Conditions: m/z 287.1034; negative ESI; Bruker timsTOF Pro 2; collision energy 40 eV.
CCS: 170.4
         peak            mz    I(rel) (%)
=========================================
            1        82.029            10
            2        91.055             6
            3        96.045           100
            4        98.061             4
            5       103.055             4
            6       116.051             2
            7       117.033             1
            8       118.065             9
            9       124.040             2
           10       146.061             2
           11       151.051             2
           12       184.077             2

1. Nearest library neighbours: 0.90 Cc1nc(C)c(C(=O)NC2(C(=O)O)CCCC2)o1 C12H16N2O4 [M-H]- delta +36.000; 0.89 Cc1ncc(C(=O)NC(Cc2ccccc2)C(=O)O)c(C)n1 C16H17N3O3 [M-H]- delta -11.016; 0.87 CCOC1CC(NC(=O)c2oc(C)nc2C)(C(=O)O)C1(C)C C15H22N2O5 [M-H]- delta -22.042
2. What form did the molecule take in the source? [M-H]-
3. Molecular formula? C15H16N2O4
4. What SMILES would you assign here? Cc1nc(C)c(C(=O)NC(Cc2ccccc2)C(=O)O)o1
